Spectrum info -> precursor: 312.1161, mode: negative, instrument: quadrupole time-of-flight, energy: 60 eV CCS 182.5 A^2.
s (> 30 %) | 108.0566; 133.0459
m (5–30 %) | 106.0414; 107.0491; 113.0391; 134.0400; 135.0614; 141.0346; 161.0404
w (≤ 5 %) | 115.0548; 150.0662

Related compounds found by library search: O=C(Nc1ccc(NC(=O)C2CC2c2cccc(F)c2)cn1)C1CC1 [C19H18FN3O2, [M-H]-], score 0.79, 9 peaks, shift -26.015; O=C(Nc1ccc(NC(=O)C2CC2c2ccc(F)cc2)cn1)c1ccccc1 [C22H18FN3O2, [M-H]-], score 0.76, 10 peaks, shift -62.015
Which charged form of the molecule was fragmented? [M-H]-
Which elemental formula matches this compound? C17H16FN3O2
Deduce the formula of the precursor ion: C17H15FN3O2-
Propose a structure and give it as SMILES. CC(=O)Nc1ccc(NC(=O)C2CC2c2ccc(F)cc2)nc1
Record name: (1R,2R)-N-(5-acetamidopyridin-2-yl)-2-(4-fluorophenyl)cyclopropane-1-carboxamide
